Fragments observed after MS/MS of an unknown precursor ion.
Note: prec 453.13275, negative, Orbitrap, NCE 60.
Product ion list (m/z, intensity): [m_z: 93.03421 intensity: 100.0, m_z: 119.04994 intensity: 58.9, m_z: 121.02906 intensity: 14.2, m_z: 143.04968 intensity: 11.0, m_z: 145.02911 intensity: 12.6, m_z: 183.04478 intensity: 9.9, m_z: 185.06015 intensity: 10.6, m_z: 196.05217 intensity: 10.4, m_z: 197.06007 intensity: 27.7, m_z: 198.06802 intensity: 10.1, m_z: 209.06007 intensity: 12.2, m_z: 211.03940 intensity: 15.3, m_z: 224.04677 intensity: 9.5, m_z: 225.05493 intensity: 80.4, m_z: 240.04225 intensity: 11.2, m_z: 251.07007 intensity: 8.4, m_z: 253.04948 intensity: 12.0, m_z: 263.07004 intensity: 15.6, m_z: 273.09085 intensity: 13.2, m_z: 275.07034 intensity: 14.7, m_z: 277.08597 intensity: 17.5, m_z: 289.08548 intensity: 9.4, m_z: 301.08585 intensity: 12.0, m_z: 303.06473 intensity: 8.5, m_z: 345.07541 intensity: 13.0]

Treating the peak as [M-H]- leaves a neutral of 453.13275 + 1.0073 = 454.1400 Da.
The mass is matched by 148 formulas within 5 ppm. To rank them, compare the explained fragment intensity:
C21H19FN6O5 -0.2 ppm, 100%
C18H24Cl2N8O2 +0.2 ppm, 100%
C28H22O6 -3.5 ppm, 100%
Candidate C28H22O6 preferred (-3.5 ppm, RDBE 18); candidates such as C21H19FN6O5 achieve the same coverage only with more heteroatom kinds.
Fragment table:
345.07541 C21H13O5-, loss of C7H8O
273.09085 C19H13O2-, loss of C9H8O4
225.05493 C14H9O3-, loss of C14H12O3
211.03940 C13H7O3-, loss of C15H14O3
209.06007 C14H9O2-, loss of C14H12O4
197.06007 C13H9O2-, loss of C15H12O4
121.02906 C7H5O2-, loss of C21H16O4
119.04994 C8H7O-, loss of C20H14O5
93.03421 C6H5O-, loss of C22H16O5
Suggested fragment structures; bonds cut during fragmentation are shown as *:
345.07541 *Oc1cc(O)cc(C=Cc2ccc(O)cc2)c1C(*)c1cc(O)cc(O)c1
209.06007 *c1cc(O)cc(C=Cc2ccc(O)cc2)c1*
119.04994 *C=Cc1ccc(O)cc1
The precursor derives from Epsilon-viniferin (C28H22O6), SMILES Oc1ccc(C=Cc2cc(O)cc3c2C(c2cc(O)cc(O)c2)C(c2ccc(O)cc2)O3)cc1.
Isomeric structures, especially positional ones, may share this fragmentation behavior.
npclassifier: Shikimates and Phenylpropanoids / Stilbenoids
Organism(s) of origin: Vitis vinifera, Gnetum parvifolium, Vitis heyneana and others
